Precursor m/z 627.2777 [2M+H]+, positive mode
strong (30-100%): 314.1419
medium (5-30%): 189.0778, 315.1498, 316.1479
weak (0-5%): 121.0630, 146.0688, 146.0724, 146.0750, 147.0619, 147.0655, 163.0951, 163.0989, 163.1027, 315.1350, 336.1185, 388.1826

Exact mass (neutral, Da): 313.1339. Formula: C16H16FN5O. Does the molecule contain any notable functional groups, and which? urea; benzene ring; pyridine; aryl fluoride. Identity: 1-[(4-fluorophenyl)methyl]-3-(1-{[1,2,4]triazolo[4,3-a]pyridin-3-yl}ethyl)urea. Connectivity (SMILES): N(C(=O)NCc1ccc(F)cc1)C(C)c1nnc2ccccn12. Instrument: Bruker timsTOF Pro 2. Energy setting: 40 eV.
